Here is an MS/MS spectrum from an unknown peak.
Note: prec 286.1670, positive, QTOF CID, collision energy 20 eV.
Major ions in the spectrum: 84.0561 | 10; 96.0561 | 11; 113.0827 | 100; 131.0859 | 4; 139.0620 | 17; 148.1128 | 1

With [M+H]+ as the ion type, we get M = 286.1670 - 1.0073 = 285.1597.
Got 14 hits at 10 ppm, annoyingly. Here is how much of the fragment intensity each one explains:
C12H20FN5O2 -1.3 ppm, 100%
C15H19N5O +2.7 ppm, 100%
C13H24N3O2P -3.1 ppm, 100%
Rather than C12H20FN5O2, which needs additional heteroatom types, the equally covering C15H19N5O is selected (+2.7 ppm, RDBE 9).
How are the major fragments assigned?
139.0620 C5H7N4O+, loss of C10H13N
131.0859 C10H11+, loss of C5H9N5O
113.0827 C4H9N4+, loss of C11H11NO
96.0561 C4H6N3+, loss of C11H14N2O
84.0561 C3H6N3+, loss of C12H14N2O
Annotated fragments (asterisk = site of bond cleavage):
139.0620 *C(=O)NCc1ncnn1C
131.0859 *C1CC(c2ccccc2)C1
113.0827 *NCc1ncnn1C
96.0561 *Cc1ncnn1C
We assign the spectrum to 1-[(1-methyl-1H-1,2,4-triazol-5-yl)methyl]-3-(3-phenylcyclobutyl)urea, formula C15H19N5O, SMILES Cn1ncnc1CNC(=O)NC1CC(c2ccccc2)C1.
Note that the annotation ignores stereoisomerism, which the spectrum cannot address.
